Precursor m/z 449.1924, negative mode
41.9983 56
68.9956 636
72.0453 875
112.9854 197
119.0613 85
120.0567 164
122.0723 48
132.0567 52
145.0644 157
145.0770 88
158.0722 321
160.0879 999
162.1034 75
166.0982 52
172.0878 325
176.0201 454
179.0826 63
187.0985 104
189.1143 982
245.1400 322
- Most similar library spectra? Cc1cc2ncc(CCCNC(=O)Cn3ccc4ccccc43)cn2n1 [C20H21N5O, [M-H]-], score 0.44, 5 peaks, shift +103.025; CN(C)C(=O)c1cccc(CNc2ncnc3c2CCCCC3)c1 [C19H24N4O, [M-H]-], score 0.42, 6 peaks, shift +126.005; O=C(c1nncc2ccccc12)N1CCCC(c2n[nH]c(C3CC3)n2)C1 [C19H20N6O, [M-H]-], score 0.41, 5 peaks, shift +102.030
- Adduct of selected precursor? [M-H]-
- So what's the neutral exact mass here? 450.1991
- Formulas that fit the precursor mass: C21H25F3N6O2 (+1.3 ppm), C14H32ClFN6O7 (-1.8 ppm), C13H29F3N8O4S (+2.7 ppm), C16H31F4N4O4P (-5.0 ppm); 99 CHNOPSFCl formulas within 5 ppm
- What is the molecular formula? C21H25F3N6O2
- Ion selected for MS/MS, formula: C21H24F3N6O2-
- Interpreted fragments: 189.1143 C10H13N4-, 172.0878 C10H10N3-, 160.0879 C9H10N3-, 72.0453 C3H6NO-, 68.9956 CF3-
- Propose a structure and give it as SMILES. CCC(=O)N1CCC(Nc2ncnc3c2CN(c2cnc(OC)c(C(F)(F)F)c2)CC3)C1
- Best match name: Leniolisib
- MS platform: Orbitrap ID-X
- Collision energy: NCE 60%
